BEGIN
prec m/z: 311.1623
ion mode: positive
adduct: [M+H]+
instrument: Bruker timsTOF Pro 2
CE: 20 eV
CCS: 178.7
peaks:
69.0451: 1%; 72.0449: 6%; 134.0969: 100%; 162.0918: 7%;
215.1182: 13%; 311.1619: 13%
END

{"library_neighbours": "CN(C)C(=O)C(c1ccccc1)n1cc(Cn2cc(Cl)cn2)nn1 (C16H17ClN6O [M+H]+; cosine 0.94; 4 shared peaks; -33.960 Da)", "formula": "C16H18N6O", "precursor_ion": "C16H19N6O+", "fragments": "162.0918 C10H12NO+, 134.0969 C9H12N+, 72.0449 C3H6NO+", "name": "2-{4-[(1H-imidazol-1-yl)methyl]-1H-1,2,3-triazol-1-yl}-N,N-dimethyl-2-phenylacetamide", "smiles": "CN(C)C(=O)C(c1ccccc1)n1cc(Cn2ccnc2)nn1"}
